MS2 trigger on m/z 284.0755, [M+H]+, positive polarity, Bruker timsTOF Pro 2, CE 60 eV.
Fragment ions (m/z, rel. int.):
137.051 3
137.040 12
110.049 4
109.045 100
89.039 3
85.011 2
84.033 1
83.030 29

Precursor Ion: C13H15FNO3S+
Fragments: 137.040 C8H6FO+; 109.045 C7H6F+; 89.039 C7H5+
Formula: C13H14FNO3S
Smiles: Cc1ccc(C(=O)NC2(C(=O)O)CCSC2)cc1F
